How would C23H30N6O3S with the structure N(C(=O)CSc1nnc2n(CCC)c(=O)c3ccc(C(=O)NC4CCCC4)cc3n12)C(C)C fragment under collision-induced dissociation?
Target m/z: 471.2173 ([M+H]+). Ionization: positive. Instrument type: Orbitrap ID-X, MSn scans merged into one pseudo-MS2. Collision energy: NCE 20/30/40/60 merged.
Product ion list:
412.1435=1000 "C20H22N5O3S+", 471.2172=385 "C23H31N6O3S+", 340.1761=267 "C18H22N5O2+", 342.1266=85, 273.0688=43, 370.1336=40 "C18H20N5O2S+", 384.1484=27 "C19H22N5O2S+"
